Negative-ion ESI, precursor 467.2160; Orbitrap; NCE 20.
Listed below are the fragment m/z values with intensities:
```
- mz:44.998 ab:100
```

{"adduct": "[M+HCOO]-", "formula": "C21H26N8O2", "smiles": "C12CN(C(=O)Cn3cnc(C)c(C)c3=O)CC1CN(c1ccc3nnc(CC)n3n1)C2"}
